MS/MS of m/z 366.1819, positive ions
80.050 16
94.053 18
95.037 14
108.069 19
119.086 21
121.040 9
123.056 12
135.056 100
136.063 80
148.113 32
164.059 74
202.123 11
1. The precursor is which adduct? [M+H]+
2. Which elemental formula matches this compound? C21H23N3O3
3. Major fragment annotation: 164.059 C8H8N2O2+; 148.113 C10H14N+; 136.063 C7H8N2O+; 135.056 C7H7N2O+; 119.086 C9H11+
4. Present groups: lactam, aniline nitrogen, benzene ring
5. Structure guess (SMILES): Cc1cc(C)c(N2CCC(Nc3ccc4c(c3)OCC(=O)N4)C2=O)c(C)c1
6. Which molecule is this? 7-{[2-oxo-1-(2,4,6-trimethylphenyl)pyrrolidin-3-yl]amino}-3,4-dihydro-2H-1,4-benzoxazin-3-one
7. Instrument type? Bruker timsTOF Pro 2
8. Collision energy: 60 eV
9. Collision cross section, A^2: 193.8
